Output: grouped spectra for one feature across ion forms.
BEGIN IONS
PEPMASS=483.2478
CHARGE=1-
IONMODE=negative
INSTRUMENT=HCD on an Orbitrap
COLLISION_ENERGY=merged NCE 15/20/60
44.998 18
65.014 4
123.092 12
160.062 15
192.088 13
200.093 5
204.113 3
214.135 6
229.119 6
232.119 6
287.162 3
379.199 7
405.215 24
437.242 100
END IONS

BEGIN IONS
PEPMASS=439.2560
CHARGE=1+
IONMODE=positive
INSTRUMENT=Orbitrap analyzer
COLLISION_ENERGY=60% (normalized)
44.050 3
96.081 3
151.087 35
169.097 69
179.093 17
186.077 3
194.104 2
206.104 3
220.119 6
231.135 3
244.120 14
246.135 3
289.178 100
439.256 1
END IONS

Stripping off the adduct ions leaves 438.2496 from 483.2478 as [M+HCOO]-; 438.2487 from 439.2560 as [M+H]+.
Molecular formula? C22H30N8O2
What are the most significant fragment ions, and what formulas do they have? from the [M+H]+ precursor, 289.178 C14H21N6O+, 244.120 C12H14N5O+, 220.119 C10H14N5O+, 179.093 C8H11N4O+, 151.087 C8H11N2O+
Write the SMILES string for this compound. CC(C)(C)c1cc(C(=O)N2CC3CN(c4ncnc5c4ncn5CCOC)CC3C2)n[nH]1
